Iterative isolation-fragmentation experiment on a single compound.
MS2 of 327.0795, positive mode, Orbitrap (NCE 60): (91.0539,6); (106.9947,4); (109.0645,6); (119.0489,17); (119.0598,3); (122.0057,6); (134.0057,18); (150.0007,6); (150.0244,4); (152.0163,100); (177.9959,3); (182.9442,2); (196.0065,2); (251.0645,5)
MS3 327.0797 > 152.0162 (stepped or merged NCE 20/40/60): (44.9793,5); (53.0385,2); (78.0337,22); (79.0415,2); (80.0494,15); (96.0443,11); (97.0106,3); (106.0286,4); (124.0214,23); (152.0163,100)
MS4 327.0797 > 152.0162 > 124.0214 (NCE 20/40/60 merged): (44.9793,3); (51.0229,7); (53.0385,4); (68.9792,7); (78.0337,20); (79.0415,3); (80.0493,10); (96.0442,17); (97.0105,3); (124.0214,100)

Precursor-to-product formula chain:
C17H15N2O3S+ -(C10H9NO2)-> C7H6NOS+ -(CO)-> C6H6NS+
What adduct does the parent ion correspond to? [M+H]+
Chemical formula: C17H14N2O3S
Name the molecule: METHYL 3-(3-METHYLBENZAMIDO)THIENO[2,3-B]PYRIDINE-2-CARBOXYLATE
Deduced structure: c1cnc2sc(C(=O)OC)c(NC(=O)c3cccc(C)c3)c2c1
